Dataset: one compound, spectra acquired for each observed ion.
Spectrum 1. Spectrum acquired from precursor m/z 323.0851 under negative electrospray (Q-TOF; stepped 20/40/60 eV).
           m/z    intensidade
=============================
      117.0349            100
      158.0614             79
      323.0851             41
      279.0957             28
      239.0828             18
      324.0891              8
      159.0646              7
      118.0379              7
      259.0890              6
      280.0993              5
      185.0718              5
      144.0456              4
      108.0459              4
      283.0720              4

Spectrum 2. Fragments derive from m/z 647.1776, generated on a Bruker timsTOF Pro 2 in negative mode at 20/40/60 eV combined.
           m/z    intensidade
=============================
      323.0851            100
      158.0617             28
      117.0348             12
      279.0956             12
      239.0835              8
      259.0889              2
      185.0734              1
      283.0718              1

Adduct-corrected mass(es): 324.0924 from 323.0851 as [M-H]-; 324.0924 from 647.1776 as [2M-H]-.
Formula	C15H14F2N2O4
Fragments	from the [M-H]- precursor, 279.0957 C14H13F2N2O2-, 259.0890 C14H12FN2O2-, 239.0828 C14H11N2O2-, 185.0718 C11H9N2O-, 158.0614 C10H8NO-
Smiles	Cc1nc(-c2ccccc2)oc1C(=O)NC(CC(F)F)C(=O)O
